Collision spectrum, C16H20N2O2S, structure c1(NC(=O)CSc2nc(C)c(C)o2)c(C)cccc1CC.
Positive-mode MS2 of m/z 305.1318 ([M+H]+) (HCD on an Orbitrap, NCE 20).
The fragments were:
**above 30% of base peak** 305.1315, 170.0270
**5-30%** 287.1214, 142.0320
